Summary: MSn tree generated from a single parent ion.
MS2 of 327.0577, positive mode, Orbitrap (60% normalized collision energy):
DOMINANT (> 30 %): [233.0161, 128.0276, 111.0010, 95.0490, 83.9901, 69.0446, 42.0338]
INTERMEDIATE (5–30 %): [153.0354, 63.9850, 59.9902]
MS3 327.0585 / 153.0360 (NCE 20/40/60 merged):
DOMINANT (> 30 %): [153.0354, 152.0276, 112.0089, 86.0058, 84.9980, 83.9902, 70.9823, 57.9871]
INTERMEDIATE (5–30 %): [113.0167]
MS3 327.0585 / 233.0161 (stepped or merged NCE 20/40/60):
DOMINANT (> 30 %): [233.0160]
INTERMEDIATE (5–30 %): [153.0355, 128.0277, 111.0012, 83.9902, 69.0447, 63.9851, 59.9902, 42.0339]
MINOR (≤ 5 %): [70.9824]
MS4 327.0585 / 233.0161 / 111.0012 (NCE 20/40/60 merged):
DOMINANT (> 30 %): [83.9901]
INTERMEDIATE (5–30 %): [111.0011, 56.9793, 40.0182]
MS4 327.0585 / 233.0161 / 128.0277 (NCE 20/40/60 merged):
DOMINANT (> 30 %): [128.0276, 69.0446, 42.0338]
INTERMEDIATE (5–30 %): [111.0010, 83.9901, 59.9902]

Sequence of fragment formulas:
C12H15N4O3S2+, minus C6H6O gives C6H9N4O2S2+
Adduct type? [M+H]+. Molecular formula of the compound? C12H14N4O3S2. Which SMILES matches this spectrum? Cc1ccc(CNS(=O)(=O)c2c(C)nc3sc(C)nn23)o1. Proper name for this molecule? 2,6-DIMETHYL-N-[(5-METHYLFURAN-2-YL)METHYL]IMIDAZO[2,1-B][1,3,4]THIADIAZOLE-5-SULFONAMIDE.
